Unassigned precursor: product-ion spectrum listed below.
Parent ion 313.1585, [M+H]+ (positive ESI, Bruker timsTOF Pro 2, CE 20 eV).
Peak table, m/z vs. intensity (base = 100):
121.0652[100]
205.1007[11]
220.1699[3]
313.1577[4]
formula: C15H24N2O3S
smiles: COc1ccc(CN(C)S(=O)(=O)N2CCCC(C)C2)cc1
